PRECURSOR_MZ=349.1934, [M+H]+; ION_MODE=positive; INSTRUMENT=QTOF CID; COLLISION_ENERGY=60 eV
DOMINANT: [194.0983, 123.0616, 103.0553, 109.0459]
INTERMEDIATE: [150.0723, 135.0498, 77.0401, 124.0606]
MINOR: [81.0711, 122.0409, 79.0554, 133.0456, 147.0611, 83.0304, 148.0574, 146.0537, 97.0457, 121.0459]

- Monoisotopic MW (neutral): 348.1849
- Formula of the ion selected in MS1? C19H26FN2O3+
- Top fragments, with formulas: 194.0983 C11H13FNO+, 150.0723 C9H9FN+, 109.0459 C7H6F+
- Which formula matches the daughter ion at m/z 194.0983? C11H13FNO+
- Fragment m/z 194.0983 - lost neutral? C8H13NO2
- List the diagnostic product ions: 109.0459 = fluorobenzyl
- What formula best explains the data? C19H25FN2O3
- rdbe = 8
- Can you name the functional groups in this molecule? amide; tertiary amine; benzene ring; morpholine; aryl fluoride
- Enter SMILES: C1CC2(CCO1)CCN2C(=O)C(c1ccccc1F)N1CCOCC1
